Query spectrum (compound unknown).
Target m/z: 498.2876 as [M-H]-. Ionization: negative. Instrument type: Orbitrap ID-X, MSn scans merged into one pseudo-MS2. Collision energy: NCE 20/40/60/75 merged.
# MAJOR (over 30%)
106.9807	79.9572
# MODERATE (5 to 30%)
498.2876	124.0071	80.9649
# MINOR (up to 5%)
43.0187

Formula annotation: C26H45NO6S. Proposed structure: C(=O)(CCC(C)C1CCC2C3CCC4CC(O)CCC4(C)C3CC(O)C12C)NCCS(=O)(=O)O. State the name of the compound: Taurodeoxycholic acid.
